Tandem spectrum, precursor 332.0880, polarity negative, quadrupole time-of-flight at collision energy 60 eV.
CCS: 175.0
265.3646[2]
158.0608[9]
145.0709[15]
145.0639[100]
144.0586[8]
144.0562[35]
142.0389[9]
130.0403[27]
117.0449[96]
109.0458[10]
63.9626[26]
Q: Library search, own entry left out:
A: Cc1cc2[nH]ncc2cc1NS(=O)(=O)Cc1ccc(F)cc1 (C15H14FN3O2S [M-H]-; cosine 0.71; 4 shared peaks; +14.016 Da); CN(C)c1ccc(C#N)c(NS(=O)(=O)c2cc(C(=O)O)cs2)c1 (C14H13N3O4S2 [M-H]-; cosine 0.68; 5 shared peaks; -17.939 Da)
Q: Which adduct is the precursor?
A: [M-H]-
Q: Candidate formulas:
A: C12H19ClF3NO4 (-0.6 ppm), C16H16FN3O2S (+1.7 ppm), C8H20FN5O4S2 (+3.6 ppm), C8H12F5N7O2 (-6.0 ppm), C16H11N7O2 (-6.4 ppm); 71 CHNOPSFCl formulas within 10 ppm
Q: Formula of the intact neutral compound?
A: C16H16FN3O2S
Q: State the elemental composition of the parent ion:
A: C16H15FN3O2S-
Q: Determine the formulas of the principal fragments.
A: 144.0562 C8H6N3-, 130.0403 C7H4N3-, 117.0449 C7H5N2-
Q: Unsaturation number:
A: 10
Q: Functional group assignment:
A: aniline nitrogen, sulfonamide, benzene ring, pyrazole, aryl fluoride
Q: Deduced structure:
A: Cc1ccc(CS(=O)(=O)Nc2cc3cn[nH]c3cc2C)cc1F
